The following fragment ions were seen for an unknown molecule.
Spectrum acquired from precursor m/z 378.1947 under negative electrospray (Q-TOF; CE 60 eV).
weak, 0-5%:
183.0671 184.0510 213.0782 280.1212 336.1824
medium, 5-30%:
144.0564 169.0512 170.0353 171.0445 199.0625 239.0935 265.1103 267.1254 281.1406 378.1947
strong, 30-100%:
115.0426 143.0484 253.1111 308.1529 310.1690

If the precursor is [M-H]-, then M = 378.1947 + 1.0073 = 379.2020 Da.
The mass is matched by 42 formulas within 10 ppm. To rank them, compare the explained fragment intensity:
C19H30N3O3P -1.3 ppm, 100%
C21H25N5O2 +3.0 ppm, 100%
C16H26ClN9 +5.3 ppm, 100%
C20H30ClN3O2 -1.8 ppm, 97%
No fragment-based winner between C21H25N5O2 and C16H26ClN9; C21H25N5O2 is assigned (+3.0 ppm, RDBE 12).
Key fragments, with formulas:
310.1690 C17H20N5O-, loss of C4H4O
308.1529 C17H18N5O-, loss of C4H6O
253.1111 C14H13N4O-, loss of C7H11NO
199.0625 C10H7N4O-, loss of C11H17NO
144.0564 C8H6N3-, loss of C13H18N2O2
Pretty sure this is 7-cyclopropanecarbonyl-2-[3-(pyridin-4-yl)-1H-pyrazole-4-carbonyl]-2,7-diazaspiro[4.5]decane, C21H25N5O2, SMILES O=C(c1c[nH]nc1-c1ccncc1)N1CCC2(CCCN(C(=O)C3CC3)C2)C1.
